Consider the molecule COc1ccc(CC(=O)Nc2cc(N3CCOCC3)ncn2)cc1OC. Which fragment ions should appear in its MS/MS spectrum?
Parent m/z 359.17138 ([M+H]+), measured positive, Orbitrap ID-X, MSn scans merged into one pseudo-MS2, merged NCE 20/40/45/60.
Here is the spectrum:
STRONG: 151.07523 [C9H11O2+] / 181.10828 [C8H13N4O+] / 359.17093 [C18H23N4O4+] | MEDIUM: 67.02897 / 93.04462 / 107.04901 [C7H7O+] / 137.07084 / 207.08759 [C9H11N4O2+]
